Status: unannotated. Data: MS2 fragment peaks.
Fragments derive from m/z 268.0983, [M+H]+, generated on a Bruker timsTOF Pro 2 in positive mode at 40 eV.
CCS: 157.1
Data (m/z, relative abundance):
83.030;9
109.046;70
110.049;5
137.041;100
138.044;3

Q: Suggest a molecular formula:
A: C13H14FNO4
Q: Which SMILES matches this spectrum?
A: Cc1ccc(C(=O)N2CCOCC2C(=O)O)cc1F
